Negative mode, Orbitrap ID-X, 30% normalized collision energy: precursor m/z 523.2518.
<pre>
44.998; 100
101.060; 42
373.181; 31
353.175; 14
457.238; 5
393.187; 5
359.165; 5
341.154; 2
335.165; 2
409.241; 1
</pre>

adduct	[M+HCOO]-
neutral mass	478.2531
candidate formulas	C27H36F2O5 (+1.1 ppm), C21H40FN4O3PS (-1.4 ppm), C22H37ClF2N4O3 (+2.9 ppm), C15H31F5N10O2 (-3.3 ppm); 81 CHNOPSFCl formulas within 5 ppm
formula	C27H36F2O5
precursor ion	C28H37F2O7-
class	Steroids and steroid derivatives / Pregnane steroids
smiles	CCCCC(=O)OCC(=O)C1C(C)CC2C3CC(F)C4=CC(=O)C=CC4(C)C3(F)C(O)CC21C
name	diflucortolone valerate
